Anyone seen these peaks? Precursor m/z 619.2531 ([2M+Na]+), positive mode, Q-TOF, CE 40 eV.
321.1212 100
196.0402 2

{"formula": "C17H18N2O3", "fragments": "321.1212 C17H18N2NaO3+", "groups": "carboxylic acid; amide; benzene ring; pyridine; piperidine", "smiles": "CC1CCC(C(=O)O)CN1C(=O)c1cccc2cccnc12"}
